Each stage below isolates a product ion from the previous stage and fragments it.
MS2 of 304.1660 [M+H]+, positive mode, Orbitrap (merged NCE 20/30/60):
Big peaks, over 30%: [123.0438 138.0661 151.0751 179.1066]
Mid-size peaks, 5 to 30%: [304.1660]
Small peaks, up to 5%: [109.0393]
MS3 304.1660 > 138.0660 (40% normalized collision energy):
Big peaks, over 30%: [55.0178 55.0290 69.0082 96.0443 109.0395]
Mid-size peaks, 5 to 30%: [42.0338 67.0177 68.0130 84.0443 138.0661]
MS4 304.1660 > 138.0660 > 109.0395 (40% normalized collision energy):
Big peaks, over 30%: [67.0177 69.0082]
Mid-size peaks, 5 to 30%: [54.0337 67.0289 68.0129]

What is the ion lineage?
C16H22N3O3+ -(C10H14O2)-> C6H8N3O+ -(CH3N)-> C5H5N2O+
- Predicted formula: C16H21N3O3
- SMILES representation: CCOc1ccc(CNc2nc(=O)cc(C)[nH]2)cc1OCC
